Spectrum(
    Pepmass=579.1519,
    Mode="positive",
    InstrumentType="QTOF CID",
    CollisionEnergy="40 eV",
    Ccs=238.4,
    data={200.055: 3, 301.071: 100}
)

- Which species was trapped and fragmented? [2M+Na]+
- Monoisotopic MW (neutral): 278.0815
- Neutral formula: C12H11FN4O3
- Determine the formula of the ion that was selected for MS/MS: C24H22F2N8NaO6+
